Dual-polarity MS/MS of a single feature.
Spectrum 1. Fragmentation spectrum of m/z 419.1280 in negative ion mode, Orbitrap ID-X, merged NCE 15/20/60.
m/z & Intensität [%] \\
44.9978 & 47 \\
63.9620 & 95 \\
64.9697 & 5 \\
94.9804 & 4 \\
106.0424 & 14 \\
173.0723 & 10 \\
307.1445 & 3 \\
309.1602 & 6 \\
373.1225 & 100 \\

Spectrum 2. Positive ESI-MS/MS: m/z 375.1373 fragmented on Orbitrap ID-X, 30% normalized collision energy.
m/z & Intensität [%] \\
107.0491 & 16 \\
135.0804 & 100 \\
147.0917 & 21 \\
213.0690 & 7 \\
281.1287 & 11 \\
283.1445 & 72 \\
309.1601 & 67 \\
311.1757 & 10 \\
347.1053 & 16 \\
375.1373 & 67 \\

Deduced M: 374.1298 from 419.1280 as [M+HCOO]-; 374.1300 from 375.1373 as [M+H]+.
FORMULA	C19H22N2O4S
FRAGMENTS	from the [M+HCOO]- precursor, 373.1225 C19H21N2O4S-; 309.1602 C19H21N2O2-; 173.0723 C10H9N2O-; 106.0424 C7H6O-; 63.9620 O2S-
SMILES	O=S1(=O)CCCN1c1ccc(NC(=O)Cc2ccc(OCC)cc2)cc1
